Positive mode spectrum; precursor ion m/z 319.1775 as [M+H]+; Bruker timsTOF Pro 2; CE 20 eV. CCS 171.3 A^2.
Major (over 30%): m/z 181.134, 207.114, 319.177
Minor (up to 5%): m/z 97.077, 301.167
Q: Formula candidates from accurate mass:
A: C16H22N4O3 (+3.2 ppm), C16H30O2S2 (+4.7 ppm), C16H22F4N2 (-5.3 ppm), C13H23F5N2O (-8.9 ppm), C21H22N2O (-9.4 ppm); 24 CHNOPSFCl formulas within 10 ppm
Q: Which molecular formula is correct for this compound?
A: C16H22N4O3
Q: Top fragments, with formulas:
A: 207.114 C11H15N2O2+, 181.134 C10H17N2O+
Q: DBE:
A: 8
Q: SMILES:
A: CCn1ccnc1C1OCCCC1C(=O)NCc1ncoc1C
